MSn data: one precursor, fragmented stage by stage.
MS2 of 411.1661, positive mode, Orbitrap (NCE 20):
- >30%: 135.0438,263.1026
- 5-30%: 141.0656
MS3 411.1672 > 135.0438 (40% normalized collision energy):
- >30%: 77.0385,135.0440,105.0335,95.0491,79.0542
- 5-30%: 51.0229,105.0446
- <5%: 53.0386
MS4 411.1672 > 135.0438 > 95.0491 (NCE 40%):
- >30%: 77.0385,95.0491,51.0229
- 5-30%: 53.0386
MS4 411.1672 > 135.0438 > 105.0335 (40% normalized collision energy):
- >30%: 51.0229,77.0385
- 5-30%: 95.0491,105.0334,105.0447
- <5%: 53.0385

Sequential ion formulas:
C21H23N4O5+ -(C13H16N4O3)-> C8H7O2+ -(C2O)-> C6H7O+
C21H23N4O5+ -(C13H16N4O3)-> C8H7O2+ -(CH2O)-> C7H5O+
- The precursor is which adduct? [M+H]+
- Which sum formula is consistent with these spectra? C21H22N4O5
- Any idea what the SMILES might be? O=C(CCCNC(=O)N1CC(=O)Nc2ccccc21)NCc1ccc2c(c1)OCO2
- Give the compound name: N-{4-[(1,3-benzodioxol-5-ylmethyl)amino]-4-oxobutyl}-3-hydroxyquinoxaline-1(2H)-carboxamide
